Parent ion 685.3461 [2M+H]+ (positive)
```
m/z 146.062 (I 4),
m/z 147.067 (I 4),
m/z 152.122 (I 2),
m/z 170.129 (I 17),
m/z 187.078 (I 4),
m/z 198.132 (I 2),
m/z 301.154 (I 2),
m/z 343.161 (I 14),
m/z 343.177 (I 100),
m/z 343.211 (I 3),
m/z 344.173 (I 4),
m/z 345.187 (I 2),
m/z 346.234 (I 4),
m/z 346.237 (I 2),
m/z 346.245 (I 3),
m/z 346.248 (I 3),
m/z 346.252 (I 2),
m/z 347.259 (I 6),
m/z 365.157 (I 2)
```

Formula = C18H22N4O3
Precursor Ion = C36H45N8O6+
Groups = amide; lactam; urea; benzene ring; piperidine
Smiles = C(=O)(C1CC(=O)Nc2ccccc21)N1CCC(N2CCNC2=O)CC1
Instrument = Bruker timsTOF Pro 2
Collision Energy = 40 eV
Ccs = 248.8
